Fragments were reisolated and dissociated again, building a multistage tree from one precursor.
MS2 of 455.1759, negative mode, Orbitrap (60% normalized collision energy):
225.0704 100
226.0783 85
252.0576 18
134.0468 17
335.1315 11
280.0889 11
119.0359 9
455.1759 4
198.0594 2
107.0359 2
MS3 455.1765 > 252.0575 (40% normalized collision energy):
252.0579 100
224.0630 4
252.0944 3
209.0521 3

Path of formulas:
C24H20FN8O- -(C10H13N5)-> C14H7FN3O-
Which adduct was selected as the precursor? [M-H]-
Determine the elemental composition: C24H21FN8O
Molecular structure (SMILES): O=C(Nc1ccc2nc(-c3cccc(F)c3)[nH]c2c1)C1CCN(c2ccc3nncn3n2)CC1
